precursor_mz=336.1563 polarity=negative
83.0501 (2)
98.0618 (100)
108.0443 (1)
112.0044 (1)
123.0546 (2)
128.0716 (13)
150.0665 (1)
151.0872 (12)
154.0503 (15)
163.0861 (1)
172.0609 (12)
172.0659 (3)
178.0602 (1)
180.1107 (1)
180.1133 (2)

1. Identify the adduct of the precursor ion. [M-H]-
2. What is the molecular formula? C16H23N3O5
3. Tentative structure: CCc1n[nH]c(=O)c(CNC(=O)C2CC(C)C(C(=O)O)O2)c1CC
4. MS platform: Bruker timsTOF Pro 2
5. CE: 60 eV
6. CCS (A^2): 179.9
